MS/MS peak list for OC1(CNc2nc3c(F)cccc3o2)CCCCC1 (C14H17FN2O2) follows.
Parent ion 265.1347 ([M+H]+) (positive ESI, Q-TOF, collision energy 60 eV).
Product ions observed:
> 65.039 / 121
> 67.054 / 802
> 77.039 / 367
> 78.034 / 67
> 79.054 / 187
> 80.049 / 311
> 80.062 / 118
> 83.029 / 576
> 90.034 / 380
> 91.054 / 199
> 93.070 / 393
> 95.086 / 999
> 98.040 / 983
> 108.044 / 205
> 110.040 / 487
> 111.024 / 117
> 126.035 / 131
> 128.051 / 268
CCS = 160.1
